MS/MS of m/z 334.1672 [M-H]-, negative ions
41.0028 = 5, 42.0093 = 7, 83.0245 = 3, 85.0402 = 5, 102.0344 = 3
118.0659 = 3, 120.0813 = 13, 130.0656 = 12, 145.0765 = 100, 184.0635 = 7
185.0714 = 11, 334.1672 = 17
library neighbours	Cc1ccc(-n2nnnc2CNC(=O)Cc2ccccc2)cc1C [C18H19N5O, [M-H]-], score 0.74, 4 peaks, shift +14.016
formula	C19H21N5O
fragments	130.0656 C9H8N-; 120.0813 C8H10N-; 118.0659 C8H8N-; 41.0028 C2HO-
groups	amide; aniline nitrogen; benzene ring
smiles	Cc1ccc(Nc2n[nH]nc2C(=O)N(C)Cc2ccccc2)cc1C
instrument	Orbitrap ID-X
collision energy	NCE 45
